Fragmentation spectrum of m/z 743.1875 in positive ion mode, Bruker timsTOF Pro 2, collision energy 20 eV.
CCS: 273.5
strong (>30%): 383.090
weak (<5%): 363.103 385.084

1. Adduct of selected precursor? [2M+Na]+
2. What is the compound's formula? C17H17ClN4O3
3. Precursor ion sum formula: C34H34Cl2N8NaO6+
